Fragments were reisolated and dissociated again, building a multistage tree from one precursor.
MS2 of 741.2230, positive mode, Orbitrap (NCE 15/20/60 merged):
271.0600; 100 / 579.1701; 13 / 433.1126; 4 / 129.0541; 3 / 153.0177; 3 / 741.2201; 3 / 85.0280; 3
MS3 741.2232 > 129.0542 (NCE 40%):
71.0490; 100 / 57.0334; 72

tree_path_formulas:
C33H41O19+ -(C27H32O16)-> C6H9O3+
Question: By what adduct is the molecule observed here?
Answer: [M+H]+
Question: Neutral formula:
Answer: C33H40O19
Question: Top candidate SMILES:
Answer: CC1OC(OC2C(Oc3cc(O)c4c(=O)cc(-c5ccc(O)cc5)oc4c3)OC(COC3OC(CO)C(O)C(O)C3O)C(O)C2O)C(O)C(O)C1O
